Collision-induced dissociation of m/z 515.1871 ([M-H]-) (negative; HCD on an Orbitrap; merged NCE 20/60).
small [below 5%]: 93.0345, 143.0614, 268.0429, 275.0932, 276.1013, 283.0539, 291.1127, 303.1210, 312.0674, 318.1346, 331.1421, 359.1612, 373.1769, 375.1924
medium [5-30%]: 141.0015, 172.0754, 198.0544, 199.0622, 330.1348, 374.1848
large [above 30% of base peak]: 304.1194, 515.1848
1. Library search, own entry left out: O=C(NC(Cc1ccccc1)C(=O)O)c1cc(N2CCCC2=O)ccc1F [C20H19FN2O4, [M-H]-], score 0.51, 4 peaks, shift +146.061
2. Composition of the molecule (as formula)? C27H28N6O3S
3. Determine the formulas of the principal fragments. 359.1612 C20H19N6O-; 330.1348 C19H16N5O-; 304.1194 C17H14N5O-; 141.0015 C6H5O2S-
4. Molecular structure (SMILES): CN1CCN(c2ccc(C(=O)Nc3cc(-c4cccc(NS(=O)(=O)c5ccccc5)c4)[nH]n3)cc2)CC1
5. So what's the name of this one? bpr1j-097
